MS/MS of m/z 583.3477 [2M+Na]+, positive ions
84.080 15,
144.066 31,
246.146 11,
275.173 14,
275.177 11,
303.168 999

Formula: C15H24N2O3
Smiles: CCC1CCCN(C(=O)CCc2cc(OC)no2)CC1
Instrument: Bruker timsTOF Pro 2
Collision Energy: 60 eV
Ccs: 237.2
